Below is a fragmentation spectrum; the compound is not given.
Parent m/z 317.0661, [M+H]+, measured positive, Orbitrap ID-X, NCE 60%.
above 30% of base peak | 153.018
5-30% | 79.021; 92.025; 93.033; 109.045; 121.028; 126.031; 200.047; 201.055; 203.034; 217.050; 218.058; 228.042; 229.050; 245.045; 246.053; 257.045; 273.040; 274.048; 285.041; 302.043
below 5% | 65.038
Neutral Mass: 316.0583
Precursor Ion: C16H13O7+
Fragments: 302.043 C15H10O7+; 274.048 C14H10O6+; 153.018 C7H5O4+; 93.033 C6H5O+; 92.025 C6H4O+
Neutral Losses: CH3 (a methyl radical) to 302.043
Diagnostic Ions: 153.018 = flavonoid A-ring RDA ion (1,3A+)
Formula: C16H12O7
Rdbe: 11
Class: Phenylpropanoids and polyketides / Flavonoids
Np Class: Shikimates and Phenylpropanoids; Flavonoids; Flavonols
Groups: phenol; methoxy; benzene ring
Smiles: COc1ccc(-c2oc3cc(O)cc(O)c3c(=O)c2O)cc1O
Name: Tamarixetin
